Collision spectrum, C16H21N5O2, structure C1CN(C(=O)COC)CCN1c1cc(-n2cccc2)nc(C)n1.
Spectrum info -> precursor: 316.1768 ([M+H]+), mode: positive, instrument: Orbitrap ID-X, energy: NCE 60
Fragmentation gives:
#m/e,relative abundance,assignment
201.1132,1.00,C11H13N4+
45.0334,0.57,C2H5O+
117.0445,0.28,C7H5N2+
56.0494,0.23,C3H6N+
227.1290,0.23,C13H15N4+
116.0704,0.21,C5H10NO2+
213.1134,0.20,C12H13N4+
82.0649,0.20,C5H8N+
142.0860,0.19,C7H12NO2+
70.0650,0.14,C4H8N+
187.0976,0.13,C10H11N4+
175.0977,0.13,C9H11N4+
160.0866,0.10,C9H10N3+
68.0493,0.08,C4H6N+
174.1026,0.08,
199.0975,0.07,C11H11N4+
133.0758,0.07,C8H9N2+
244.1553,0.07,C13H18N5+
55.0541,0.06,C4H7+
173.0948,0.06,
